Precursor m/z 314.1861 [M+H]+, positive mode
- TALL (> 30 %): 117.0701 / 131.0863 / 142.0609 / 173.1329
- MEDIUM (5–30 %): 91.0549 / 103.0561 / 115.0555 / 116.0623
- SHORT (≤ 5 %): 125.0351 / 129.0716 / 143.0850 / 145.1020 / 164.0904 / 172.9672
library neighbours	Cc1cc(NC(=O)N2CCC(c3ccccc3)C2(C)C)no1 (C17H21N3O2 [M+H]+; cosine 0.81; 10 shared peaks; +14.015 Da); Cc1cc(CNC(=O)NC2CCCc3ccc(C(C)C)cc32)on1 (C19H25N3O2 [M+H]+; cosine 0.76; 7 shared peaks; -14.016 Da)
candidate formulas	C18H23N3O2 (-0.6 ppm), C12H25F2N3O4 (-7.9 ppm), C10H24FN5O5 (+8.5 ppm); 25 CHNOPSFCl formulas within 10 ppm
formula	C18H23N3O2
smiles	Cc1nnc(CC(=O)NC2CC(C)(C)CCc3ccccc32)o1
instrument	Bruker timsTOF Pro 2
collision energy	20/40/60 eV combined
ccs	242.3
